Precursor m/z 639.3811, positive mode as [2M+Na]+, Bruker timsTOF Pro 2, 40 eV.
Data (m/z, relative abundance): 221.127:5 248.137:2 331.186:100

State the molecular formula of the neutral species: C14H24N6O2. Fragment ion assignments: 331.186 C14H24N6NaO2+. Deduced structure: CN(C)C(=O)CC1(O)CCCN(Cc2nnnn2C2CC2)C1.
